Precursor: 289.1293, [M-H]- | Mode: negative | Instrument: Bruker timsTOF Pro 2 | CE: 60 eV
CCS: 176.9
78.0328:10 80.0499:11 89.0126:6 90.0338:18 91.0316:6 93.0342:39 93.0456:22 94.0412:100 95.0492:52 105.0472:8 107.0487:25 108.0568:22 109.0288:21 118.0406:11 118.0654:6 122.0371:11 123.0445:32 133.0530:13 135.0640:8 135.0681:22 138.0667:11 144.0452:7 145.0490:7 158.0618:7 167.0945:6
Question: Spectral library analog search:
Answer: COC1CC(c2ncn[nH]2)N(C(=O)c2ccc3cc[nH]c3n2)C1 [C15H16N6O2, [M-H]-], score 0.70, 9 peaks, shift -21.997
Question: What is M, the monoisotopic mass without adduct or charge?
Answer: 290.1379
Question: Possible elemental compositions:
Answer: C9H18F4N4O2 (0.0 ppm), C10H22F3N2O2P (-1.8 ppm), C14H26O2S2 (-2.9 ppm), C14H18N4O3 (-4.5 ppm), C15H16F2N4 (+7.8 ppm); 20 CHNOPSFCl formulas within 10 ppm
Question: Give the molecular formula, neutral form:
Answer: C14H18N4O3
Question: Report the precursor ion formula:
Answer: C14H17N4O3-
Question: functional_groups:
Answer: amide; methoxy; pyrrolidine; furan
Question: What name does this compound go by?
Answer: 4-[(3S,4S)-1-(3,5-dimethylfuran-2-carbonyl)-4-methoxypyrrolidin-3-yl]-1H-1,2,3-triazole
Question: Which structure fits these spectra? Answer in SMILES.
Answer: COC1CN(C(=O)c2oc(C)cc2C)CC1c1c[nH]nn1
